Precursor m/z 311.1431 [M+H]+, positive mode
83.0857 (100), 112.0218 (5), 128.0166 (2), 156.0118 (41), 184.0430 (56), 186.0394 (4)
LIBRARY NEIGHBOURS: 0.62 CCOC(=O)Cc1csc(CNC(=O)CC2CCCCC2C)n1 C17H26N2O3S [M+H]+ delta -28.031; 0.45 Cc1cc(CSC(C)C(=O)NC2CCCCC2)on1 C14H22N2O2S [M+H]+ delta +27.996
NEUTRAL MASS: 310.1351
FORMULA: C15H22N2O3S
FRAGMENTS: 184.0430 C8H10NO2S+, 156.0118 C6H6NO2S+, 112.0218 C5H6NS+, 83.0857 C6H11+
RDBE: 6
SMILES: CCOC(=O)c1sc(CNC(=O)C2CCCCC2)nc1C
INSTRUMENT: Bruker timsTOF Pro 2
COLLISION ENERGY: 40 eV
CCS: 177.9
